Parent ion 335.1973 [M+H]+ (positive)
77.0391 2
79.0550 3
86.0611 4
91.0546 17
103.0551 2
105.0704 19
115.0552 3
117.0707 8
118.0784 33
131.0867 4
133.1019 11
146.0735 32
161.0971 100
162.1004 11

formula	C18H26N2O4
fragments	161.0971 C11H13O+; 146.0735 C10H10O+; 133.1019 C10H13+; 118.0784 C9H10+; 117.0707 C9H9+
smiles	COC1CN(C(=O)CNC(=O)c2ccc(C(C)(C)C)cc2)CCO1
instrument	Bruker timsTOF Pro 2
collision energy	60 eV
ccs	269.4
